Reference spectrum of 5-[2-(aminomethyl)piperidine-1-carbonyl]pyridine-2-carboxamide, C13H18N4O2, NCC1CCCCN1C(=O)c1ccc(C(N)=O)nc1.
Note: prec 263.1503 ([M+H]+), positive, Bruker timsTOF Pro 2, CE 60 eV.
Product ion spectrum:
mz,intensity,formula
149.034,14,C7H5N2O2+
121.040,56,C6H5N2O+
117.045,3,C7H5N2+
104.014,24,C6H2NO+
98.097,13,C6H12N+
93.045,6,C5H5N2+
84.081,12,C5H10N+
81.070,16,C6H9+
79.055,20,C6H7+
78.034,100,C5H4N+
77.039,12,C6H5+
76.019,5,C5H2N+
